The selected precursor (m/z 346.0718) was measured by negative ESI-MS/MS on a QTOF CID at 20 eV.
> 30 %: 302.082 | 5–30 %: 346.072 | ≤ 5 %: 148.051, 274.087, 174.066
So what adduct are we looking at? [M-H]-. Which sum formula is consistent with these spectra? C15H14ClN5O3. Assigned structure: O=C(O)c1cnc(C(=O)N2CCN(c3ccc(Cl)cn3)CC2)cn1. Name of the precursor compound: 5-[4-(5-chloropyridin-2-yl)piperazine-1-carbonyl]pyrazine-2-carboxylic acid.
